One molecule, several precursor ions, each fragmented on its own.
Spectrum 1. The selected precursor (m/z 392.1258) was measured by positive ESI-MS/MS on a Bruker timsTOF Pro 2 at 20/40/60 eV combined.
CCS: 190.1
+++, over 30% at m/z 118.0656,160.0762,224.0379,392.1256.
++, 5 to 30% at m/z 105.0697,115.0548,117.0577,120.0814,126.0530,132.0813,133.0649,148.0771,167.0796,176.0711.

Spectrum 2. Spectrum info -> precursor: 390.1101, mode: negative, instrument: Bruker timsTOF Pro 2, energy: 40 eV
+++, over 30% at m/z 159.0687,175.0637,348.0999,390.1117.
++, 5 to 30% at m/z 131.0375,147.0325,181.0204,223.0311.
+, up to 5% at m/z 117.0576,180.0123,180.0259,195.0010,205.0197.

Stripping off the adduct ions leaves 391.1185 from 392.1258 as [M+H]+; 391.1174 from 390.1101 as [M-H]-.
Question: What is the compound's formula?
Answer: C16H20F3N3O3S
Question: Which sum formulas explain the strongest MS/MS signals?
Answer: from the [M+H]+ precursor, 224.0379 C10H10NO3S+, 160.0762 C10H10NO+, 132.0813 C9H10N+, 126.0530 C4H7F3N+, 118.0656 C8H8N+
Question: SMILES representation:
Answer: C1CN(CC(F)(F)F)CCN1S(=O)(=O)c1ccc2c(c1)CCCC(=O)N2
